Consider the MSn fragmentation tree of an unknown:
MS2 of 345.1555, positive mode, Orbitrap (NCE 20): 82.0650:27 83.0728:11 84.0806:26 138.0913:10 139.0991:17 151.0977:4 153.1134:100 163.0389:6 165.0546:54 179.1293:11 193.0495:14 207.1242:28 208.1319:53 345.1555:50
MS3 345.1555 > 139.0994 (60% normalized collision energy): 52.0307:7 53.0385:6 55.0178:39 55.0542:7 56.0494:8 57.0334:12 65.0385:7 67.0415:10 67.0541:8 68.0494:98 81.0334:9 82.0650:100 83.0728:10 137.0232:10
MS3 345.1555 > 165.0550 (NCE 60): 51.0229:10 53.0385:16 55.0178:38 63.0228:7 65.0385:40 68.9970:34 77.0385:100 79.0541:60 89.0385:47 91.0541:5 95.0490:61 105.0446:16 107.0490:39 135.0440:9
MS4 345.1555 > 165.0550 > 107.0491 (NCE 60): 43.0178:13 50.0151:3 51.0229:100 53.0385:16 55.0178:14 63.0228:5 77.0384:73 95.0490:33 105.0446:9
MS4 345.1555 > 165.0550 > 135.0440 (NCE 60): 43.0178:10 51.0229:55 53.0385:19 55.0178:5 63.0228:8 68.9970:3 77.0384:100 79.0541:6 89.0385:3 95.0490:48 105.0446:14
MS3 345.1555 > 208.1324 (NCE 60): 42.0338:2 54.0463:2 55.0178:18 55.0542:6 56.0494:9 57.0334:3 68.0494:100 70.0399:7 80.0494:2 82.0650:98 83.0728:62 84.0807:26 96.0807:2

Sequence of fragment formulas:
C17H21N4O4+ -(C9H8N3O3)-> C8H13NO+
C17H21N4O4+ -(C8H12N4O)-> C9H9O3+ -(C2H2O2)-> C7H7O+
C17H21N4O4+ -(C8H12N4O)-> C9H9O3+ -(CH2O)-> C8H7O2+
C17H21N4O4+ -(C5H3N3O2)-> C12H18NO2+
PRECURSOR_TYPE: [M+H]+
Assigned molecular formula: C17H20N4O4
Write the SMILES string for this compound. c12ccc(OC(C)C(=O)N3CCC(n4nccn4)CC3)cc1OCO2
